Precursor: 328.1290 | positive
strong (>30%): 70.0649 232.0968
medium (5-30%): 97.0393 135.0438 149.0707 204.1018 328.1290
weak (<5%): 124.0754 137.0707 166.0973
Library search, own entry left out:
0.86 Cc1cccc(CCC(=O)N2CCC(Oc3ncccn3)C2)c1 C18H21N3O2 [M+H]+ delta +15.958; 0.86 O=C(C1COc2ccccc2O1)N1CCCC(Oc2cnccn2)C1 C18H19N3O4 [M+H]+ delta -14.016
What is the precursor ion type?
[M+H]+
Formulas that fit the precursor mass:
C17H17N3O4 (-0.6 ppm), C14H21ClF3NO2 (+1.3 ppm), C12H17F4N3O3 (+3.4 ppm), C17H20ClF2NO (+4.8 ppm), C8H16F3N9S (+4.8 ppm); 26 CHNOPSFCl formulas within 5 ppm
What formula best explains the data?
C17H17N3O4
What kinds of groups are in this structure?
amide, benzene ring, pyrrolidine
Structural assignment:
O=C(C1COc2ccccc2O1)N1CCC(Oc2cccnn2)C1
Instrument:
Orbitrap ID-X
Energy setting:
NCE 20
